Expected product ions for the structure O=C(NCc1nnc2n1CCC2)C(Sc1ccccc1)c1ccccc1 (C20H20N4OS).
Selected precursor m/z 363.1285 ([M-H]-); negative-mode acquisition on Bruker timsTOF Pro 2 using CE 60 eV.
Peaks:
ABUNDANT (>30%)	109.013 [C6H5S-], 122.020 [C7H6S-]
LESS ABUNDANT (5-30%)	121.011 [C7H5S-], 199.057
LOW ABUNDANCE (<5%)	77.040 [C6H5-], 198.053 [C13H10S-]
